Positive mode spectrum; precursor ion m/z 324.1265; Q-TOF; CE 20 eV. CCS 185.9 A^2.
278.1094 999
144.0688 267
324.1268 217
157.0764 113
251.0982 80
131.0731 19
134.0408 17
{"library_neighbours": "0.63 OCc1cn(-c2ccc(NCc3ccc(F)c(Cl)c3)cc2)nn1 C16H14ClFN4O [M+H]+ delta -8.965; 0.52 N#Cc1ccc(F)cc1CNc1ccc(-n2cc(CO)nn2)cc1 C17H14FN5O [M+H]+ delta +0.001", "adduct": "[M+H]+", "neutral_mass": "323.1182", "candidate_formulas": "C9H16ClF2N9 (+2.2 ppm), C17H14FN5O (+3.0 ppm), C12H23ClN3O3P (+8.3 ppm), C10H21ClF3N3O3 (-9.7 ppm); 44 CHNOPSFCl formulas within 10 ppm", "formula": "C17H14FN5O", "precursor_ion": "C17H15FN5O+", "smiles": "N#Cc1ccc(F)c(CNc2ccc(-n3cc(CO)nn3)cc2)c1"}
